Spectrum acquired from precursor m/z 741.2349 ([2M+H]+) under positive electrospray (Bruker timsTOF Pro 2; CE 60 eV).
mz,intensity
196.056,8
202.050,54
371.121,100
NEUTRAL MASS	370.1129
FORMULA	C20H16F2N2O3
RDBE	13
